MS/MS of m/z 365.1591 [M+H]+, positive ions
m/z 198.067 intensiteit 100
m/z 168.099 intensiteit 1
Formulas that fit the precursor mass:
C20H23ClF2N2 (+0.1 ppm), C18H19F3N4O (+2.0 ppm), C10H26F2N6O2S2 (-2.3 ppm); 82 CHNOPSFCl formulas within 10 ppm
Molecular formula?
C18H19F3N4O
Candidate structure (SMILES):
CC1(C)C(C(F)(F)F)CCN1C(=O)Nc1cnc(-c2ccccc2)nc1
MS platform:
Bruker timsTOF Pro 2
Which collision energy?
40 eV
CCS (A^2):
188.7
